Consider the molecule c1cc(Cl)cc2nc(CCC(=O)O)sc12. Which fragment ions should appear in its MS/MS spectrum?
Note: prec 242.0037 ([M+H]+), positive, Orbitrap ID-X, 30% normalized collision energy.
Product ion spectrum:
mz,intensity,formula
181.983,27,C8H5ClNS+
195.998,45,C9H7ClNS+
223.993,100,C10H7ClNOS+
242.003,2,C10H9ClNO2S+
